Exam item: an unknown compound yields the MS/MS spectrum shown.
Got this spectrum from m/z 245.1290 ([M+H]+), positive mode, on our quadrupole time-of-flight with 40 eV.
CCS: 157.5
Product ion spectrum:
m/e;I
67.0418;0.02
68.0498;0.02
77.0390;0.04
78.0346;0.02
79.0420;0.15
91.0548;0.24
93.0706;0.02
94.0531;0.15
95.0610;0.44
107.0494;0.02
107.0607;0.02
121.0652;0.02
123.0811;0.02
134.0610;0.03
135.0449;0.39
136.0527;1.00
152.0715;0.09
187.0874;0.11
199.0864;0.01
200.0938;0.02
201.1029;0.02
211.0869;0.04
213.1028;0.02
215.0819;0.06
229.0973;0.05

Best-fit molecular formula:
C14H16N2O2
Suggested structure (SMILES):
COc1cccc(CNc2cccnc2)c1OC
Proposed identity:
N-[(2,3-dimethoxyphenyl)methyl]pyridin-3-amine
